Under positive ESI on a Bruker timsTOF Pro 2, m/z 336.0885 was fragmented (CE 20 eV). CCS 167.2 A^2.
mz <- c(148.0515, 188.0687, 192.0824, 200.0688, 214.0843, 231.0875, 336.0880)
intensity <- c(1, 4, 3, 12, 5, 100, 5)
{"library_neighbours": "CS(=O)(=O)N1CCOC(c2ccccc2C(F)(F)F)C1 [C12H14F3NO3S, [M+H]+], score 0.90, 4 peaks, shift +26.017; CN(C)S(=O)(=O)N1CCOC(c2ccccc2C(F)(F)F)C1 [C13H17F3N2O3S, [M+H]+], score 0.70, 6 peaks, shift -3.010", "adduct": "[M+H]+", "candidate_formulas": "C7H16F3N7OS2 (+0.7 ppm), C14H16F3NO3S (+2.8 ppm), C11H14F5NO5 (+6.0 ppm), C12H16ClF2N5S (+8.7 ppm); 81 CHNOPSFCl formulas within 10 ppm", "formula": "C14H16F3NO3S", "smiles": "O=S(=O)(C1CC1)N1CCOC(c2ccccc2C(F)(F)F)C1"}
